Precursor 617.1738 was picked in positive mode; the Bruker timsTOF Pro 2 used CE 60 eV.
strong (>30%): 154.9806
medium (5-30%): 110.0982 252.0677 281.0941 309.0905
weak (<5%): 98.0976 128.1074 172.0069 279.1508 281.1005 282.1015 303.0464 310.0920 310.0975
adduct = [2M+H]+
neutral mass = 308.0831
formula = C14H16N2O4S
precursor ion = C28H33N4O8S2+
smiles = O=C(O)c1ccc(C(=O)N2CC(=O)NC3CCCCC32)s1
